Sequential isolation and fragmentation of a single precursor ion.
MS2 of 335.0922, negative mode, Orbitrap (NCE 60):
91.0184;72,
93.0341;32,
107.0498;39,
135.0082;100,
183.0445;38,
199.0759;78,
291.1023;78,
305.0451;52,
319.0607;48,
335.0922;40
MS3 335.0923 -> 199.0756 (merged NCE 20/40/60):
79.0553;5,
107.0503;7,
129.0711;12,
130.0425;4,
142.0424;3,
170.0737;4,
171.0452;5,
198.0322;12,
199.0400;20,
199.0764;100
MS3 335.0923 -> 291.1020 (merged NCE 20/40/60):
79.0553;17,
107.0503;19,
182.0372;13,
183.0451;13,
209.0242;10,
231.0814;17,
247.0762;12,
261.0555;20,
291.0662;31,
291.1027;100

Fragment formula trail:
C20H15O5- -(CO2)-> C19H15O3-
{"adduct": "[M-H]-", "formula": "C20H16O5", "class": "Phenylpropanoids and polyketides > Isoflavonoids", "np_class": "Shikimates and Phenylpropanoids; Isoflavonoids", "smiles": "CC1(C)C=Cc2c(ccc(-c3coc4cc(O)ccc4c3=O)c2O)O1", "name": "Glabrone"}
